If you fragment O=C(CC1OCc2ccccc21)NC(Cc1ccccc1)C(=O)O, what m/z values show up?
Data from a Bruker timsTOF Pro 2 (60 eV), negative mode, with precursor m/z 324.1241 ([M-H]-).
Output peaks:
MZ | Relative (%)
103.056 | 100
147.045 | 66
118.066 | 49
115.055 | 43
116.050 | 31
91.056 | 20
131.052 | 9
72.010 | 8
140.050 | 6
77.040 | 5
143.050 | 3
164.073 | 2
Collision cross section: 180.2
